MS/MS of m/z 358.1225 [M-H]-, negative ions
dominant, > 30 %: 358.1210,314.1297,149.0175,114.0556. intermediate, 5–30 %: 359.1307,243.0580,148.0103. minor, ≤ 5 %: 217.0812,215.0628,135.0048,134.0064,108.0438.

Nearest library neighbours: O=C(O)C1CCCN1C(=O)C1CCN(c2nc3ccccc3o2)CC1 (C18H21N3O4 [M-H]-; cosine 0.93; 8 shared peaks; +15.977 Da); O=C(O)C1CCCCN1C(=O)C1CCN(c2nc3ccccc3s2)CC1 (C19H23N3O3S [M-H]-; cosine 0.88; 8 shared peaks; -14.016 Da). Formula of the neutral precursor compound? C18H21N3O3S. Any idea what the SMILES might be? O=C(O)C1CCCN1C(=O)C1CCN(c2nc3ccccc3s2)CC1. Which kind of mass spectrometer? Bruker timsTOF Pro 2. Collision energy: 20/40/60 eV combined. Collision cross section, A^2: 201.6.
